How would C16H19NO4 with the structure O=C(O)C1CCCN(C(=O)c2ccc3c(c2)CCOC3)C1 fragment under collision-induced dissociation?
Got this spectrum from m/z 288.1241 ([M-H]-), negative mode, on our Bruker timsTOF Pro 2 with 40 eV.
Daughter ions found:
244.1347 -> 63 (C15H18NO2-), 214.1238 -> 6 (C14H16NO-), 176.0724 -> 12 (C10H10NO2-), 158.0622 -> 4 (C10H8NO-), 133.0662 -> 100 (C9H9O-), 103.0553 -> 3 (C8H7-).
